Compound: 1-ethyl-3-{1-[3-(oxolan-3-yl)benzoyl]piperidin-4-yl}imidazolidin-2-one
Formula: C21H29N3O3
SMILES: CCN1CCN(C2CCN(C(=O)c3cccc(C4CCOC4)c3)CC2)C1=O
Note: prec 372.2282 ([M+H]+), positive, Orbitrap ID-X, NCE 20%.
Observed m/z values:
(372.228 100)
(175.076 99)
(212.165 38)
(258.149 20)
(180.150 8)
(82.065 6)
(112.112 3)
(96.081 2)
